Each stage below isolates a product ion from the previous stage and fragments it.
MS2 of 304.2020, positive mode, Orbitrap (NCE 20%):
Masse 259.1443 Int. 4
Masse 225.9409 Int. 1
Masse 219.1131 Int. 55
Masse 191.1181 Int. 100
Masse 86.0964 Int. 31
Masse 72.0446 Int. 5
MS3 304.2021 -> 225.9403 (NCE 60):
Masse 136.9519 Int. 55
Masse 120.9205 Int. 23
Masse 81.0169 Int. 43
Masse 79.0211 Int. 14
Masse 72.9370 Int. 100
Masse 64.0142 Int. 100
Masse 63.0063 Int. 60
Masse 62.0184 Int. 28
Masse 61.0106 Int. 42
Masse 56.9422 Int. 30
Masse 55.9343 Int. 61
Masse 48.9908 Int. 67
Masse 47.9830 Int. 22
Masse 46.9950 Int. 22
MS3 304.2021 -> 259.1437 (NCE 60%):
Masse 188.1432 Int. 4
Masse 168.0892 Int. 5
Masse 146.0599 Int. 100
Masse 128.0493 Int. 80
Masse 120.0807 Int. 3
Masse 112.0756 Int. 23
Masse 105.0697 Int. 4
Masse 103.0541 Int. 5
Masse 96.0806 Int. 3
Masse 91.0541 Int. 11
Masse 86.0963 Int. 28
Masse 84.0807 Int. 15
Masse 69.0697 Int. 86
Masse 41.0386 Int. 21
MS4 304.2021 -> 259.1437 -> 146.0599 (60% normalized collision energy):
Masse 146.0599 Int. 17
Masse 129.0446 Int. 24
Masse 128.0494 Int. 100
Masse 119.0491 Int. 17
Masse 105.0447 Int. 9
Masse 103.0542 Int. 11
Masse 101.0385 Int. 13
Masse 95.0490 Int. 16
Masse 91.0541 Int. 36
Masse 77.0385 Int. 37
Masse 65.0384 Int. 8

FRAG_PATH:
C17H26N3O2+ -(C2H7N)-> C15H19N2O2+ -(C6H11NO)-> C9H8NO+
Adduct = [M+H]+
Formula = C17H25N3O2
Smiles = CN(C)C(=O)NC(Cc1ccccc1)C(=O)N1CCCCC1
